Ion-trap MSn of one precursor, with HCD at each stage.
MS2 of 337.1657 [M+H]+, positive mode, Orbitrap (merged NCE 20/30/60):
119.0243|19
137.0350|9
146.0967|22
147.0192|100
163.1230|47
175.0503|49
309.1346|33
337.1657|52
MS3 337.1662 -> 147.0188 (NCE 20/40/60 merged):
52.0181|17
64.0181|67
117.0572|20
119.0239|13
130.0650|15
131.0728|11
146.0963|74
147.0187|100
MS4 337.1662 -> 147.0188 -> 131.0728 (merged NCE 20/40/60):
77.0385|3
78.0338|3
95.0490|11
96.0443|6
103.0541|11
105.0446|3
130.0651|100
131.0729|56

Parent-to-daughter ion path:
C19H21N4O2+ -(C12H18N2)-> C7H3N2O2+
Formula	C19H20N4O2
Smiles	c1ccnc(C2CCN(C(=O)c3cnc4onc(CC)c4c3)CC2)c1
